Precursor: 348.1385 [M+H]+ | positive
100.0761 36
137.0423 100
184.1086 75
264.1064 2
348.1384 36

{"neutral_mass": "347.1304", "candidate_formulas": "C11H20F3N3O6 (+2.3 ppm), C17H21N3O3S (+2.5 ppm), C16H24Cl2FN3 (-5.5 ppm); 73 CHNOPSFCl formulas within 10 ppm", "formula": "C17H21N3O3S", "fragments": "184.1086 C8H14N3O2+, 137.0423 C8H9S+, 100.0761 C5H10NO+", "smiles": "COC1CC(c2nc(C)no2)N(C(=O)C2CCCc3sccc32)C1", "instrument": "Bruker timsTOF Pro 2", "collision_energy": "20 eV", "ccs": "177.7"}
